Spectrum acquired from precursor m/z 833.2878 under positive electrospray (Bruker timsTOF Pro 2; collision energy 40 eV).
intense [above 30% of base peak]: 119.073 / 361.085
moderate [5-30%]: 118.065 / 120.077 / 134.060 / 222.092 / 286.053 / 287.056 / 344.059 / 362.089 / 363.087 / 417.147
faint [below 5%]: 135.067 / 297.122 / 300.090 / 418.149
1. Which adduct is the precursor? [2M+H]+
2. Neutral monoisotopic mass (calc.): 416.1406
3. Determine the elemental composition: C21H24N2O5S
4. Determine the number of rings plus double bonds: 11
5. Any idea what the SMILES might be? CC(C)(C)NC(=O)COC(=O)c1cccc(S(=O)(=O)N2CCc3ccccc32)c1
6. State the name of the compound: (tert-butylcarbamoyl)methyl 3-(2,3-dihydro-1H-indole-1-sulfonyl)benzoate
